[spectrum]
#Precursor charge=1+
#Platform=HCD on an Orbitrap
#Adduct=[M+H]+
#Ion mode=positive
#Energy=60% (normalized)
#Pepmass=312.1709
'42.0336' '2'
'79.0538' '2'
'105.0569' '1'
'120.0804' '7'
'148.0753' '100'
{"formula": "C18H21N3O2", "precursor_ion": "C18H22N3O2+", "smiles": "Cc1cc(OC2CN(C(=O)c3cccc(N(C)C)c3)C2)ccn1"}
